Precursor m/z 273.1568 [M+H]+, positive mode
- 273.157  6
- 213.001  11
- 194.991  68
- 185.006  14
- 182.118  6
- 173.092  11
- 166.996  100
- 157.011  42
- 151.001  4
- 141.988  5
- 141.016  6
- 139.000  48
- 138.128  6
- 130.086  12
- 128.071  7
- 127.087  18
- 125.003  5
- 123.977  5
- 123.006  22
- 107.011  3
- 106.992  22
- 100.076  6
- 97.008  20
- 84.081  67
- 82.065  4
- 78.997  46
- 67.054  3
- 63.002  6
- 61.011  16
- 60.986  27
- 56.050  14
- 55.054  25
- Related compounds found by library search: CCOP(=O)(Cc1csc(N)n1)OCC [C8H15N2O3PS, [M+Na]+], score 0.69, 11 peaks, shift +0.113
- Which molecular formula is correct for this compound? C11H20N4O4
- Double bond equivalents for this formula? 4
- Structural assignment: CC1(CCOC(=O)NCCCCC(N)C(=O)O)N=N1
- Instrument: Orbitrap ID-X, MSn scans merged into one pseudo-MS2
- CE: stepped or merged NCE 15/20/40/60
